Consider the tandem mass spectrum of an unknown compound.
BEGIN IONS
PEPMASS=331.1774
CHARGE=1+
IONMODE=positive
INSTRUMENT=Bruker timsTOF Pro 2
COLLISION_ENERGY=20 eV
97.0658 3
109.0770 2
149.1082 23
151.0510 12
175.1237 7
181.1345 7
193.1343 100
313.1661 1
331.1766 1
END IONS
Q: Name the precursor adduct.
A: [M+H]+
Q: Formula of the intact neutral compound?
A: C17H22N4O3
Q: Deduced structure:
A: CCn1cc(C2OCCCC2CNC(=O)c2ncccc2O)cn1
Q: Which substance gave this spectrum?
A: N-{[(2R,3S)-2-(1-ethyl-1H-pyrazol-4-yl)oxan-3-yl]methyl}-3-hydroxypyridine-2-carboxamide
